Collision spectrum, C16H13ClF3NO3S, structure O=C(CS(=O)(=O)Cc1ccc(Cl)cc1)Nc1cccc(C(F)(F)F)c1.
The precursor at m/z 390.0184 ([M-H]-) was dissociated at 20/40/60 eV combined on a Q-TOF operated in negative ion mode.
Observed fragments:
63.9632:4[O2S-] 77.9790:4[CH2O2S-] 103.9578:6[C2O3S-] 139.0322:100 160.0368:4 200.0326:5[C9H5F3NO-] 202.9937:55[C8H8ClO2S-] 228.9729:13[C9H6ClO3S-] 390.0193:36[C16H12ClF3NO3S-]
Collision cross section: 184.5
